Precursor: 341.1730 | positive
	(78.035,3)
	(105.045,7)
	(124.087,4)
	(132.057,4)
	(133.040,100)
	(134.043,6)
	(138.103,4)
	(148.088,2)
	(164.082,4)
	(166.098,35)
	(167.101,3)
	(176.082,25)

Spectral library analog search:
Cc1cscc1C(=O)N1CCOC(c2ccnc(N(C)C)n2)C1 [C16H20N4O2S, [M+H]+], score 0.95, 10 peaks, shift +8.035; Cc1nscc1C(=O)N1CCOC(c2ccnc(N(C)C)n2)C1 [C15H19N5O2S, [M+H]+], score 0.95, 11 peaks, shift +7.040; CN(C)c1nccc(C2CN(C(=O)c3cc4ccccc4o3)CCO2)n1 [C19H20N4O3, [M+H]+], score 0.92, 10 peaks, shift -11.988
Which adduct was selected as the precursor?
[M+H]+
Which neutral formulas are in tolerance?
C15H33O2PS2 (-0.7 ppm), C15H29ClO6 (+1.3 ppm), C9H22ClFN10O (+1.9 ppm), C17H20N6O2 (+2.8 ppm), C14H24ClF3N4 (+4.6 ppm); 49 CHNOPSFCl formulas within 10 ppm
Suggest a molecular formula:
C17H20N6O2
What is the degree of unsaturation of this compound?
11
Structure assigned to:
5-{2-[2-(dimethylamino)pyrimidin-4-yl]morpholine-4-carbonyl}-1-methyl-1H-pyrrole-3-carbonitrile
SMILES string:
CN(C)c1nccc(C2CN(C(=O)c3cc(C#N)cn3C)CCO2)n1
Instrument:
Bruker timsTOF Pro 2
Collision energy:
40 eV
Collision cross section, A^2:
178.3
